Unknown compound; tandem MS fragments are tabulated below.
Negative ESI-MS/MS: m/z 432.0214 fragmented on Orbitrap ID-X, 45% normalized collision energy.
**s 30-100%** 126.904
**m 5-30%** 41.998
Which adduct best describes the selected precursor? [M-H]-. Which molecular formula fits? C18H16IN3O2. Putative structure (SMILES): COc1cccc(Nc2c(C(N)=O)cnc3c(C)cc(I)cc23)c1. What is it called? 6-iodo-4-(3-methoxyphenylamino)-8-methylquinoline-3-carboxamide.
